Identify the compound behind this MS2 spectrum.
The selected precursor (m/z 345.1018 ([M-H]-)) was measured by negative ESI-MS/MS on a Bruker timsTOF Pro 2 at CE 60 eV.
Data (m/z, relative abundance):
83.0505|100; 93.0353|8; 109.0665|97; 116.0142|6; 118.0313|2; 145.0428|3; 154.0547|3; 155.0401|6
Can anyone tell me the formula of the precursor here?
C18H18ClN2O3-
Lost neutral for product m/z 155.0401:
C11H10O3
Which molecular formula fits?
C18H19ClN2O3
Unsaturation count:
10
Report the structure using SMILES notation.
CC(C)c1ccoc1C(=O)Nc1ccc(Cl)c(C(=O)NC2CC2)c1
What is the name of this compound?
N-[4-chloro-3-(cyclopropylcarbamoyl)phenyl]-3-(propan-2-yl)furan-2-carboxamide
